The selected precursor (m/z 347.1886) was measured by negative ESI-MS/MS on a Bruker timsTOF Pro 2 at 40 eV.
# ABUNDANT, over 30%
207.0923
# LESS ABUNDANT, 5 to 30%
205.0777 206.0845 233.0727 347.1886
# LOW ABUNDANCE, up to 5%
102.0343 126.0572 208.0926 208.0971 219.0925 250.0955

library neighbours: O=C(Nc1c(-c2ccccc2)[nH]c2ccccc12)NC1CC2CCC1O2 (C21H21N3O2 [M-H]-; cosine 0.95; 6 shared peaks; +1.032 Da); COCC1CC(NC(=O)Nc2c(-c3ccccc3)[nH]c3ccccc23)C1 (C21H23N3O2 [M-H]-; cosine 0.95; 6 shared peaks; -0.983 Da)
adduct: [M-H]-
candidate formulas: C15H29ClF4N2 (+1.0 ppm), C19H29N2O2P (-2.3 ppm), C21H24N4O (+2.5 ppm), C11H25FN10S (-2.8 ppm), C18H30F2O2S (+6.9 ppm); 32 CHNOPSFCl formulas within 10 ppm
formula: C21H24N4O
fragments: 233.0727 C15H9N2O-, 207.0923 C14H11N2-, 206.0845 C14H10N2-, 205.0777 C14H9N2-
smiles: CN1CCC(CNC(=O)Nc2c(-c3ccccc3)[nH]c3ccccc23)C1
